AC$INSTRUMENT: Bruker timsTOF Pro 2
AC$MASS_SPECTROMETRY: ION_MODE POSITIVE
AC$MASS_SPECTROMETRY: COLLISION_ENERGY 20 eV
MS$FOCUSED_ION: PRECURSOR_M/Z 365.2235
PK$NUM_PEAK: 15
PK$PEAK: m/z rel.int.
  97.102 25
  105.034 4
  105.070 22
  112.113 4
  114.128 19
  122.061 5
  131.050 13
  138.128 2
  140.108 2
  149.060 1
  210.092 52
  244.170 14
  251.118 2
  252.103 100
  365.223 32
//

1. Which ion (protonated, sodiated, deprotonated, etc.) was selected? [M+H]+
2. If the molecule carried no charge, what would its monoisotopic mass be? 364.2151
3. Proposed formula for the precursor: C23H29N2O2+
4. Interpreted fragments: 252.103 C16H14NO2+, 244.170 C16H22NO+, 210.092 C14H12NO+, 131.050 C9H7O+, 122.061 C7H8NO+, 114.128 C7H16N+, 105.070 C8H9+, 97.102 C7H13+
5. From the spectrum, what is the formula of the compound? C23H28N2O2
6. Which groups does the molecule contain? amide, benzene ring
7. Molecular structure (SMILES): O=C(CC(NC(=O)c1ccccc1)c1ccccc1)NC1CCCCCC1
8. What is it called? N-cycloheptyl-3-phenyl-3-(phenylformamido)propanamide
